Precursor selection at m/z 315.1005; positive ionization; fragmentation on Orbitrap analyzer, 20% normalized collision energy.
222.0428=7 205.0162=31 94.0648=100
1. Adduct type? [M+H]+
2. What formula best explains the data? C16H15ClN4O
3. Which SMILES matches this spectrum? c1(C(C)NC(=O)c2cn[nH]c2-c2cccc(Cl)c2)ccc[nH]1
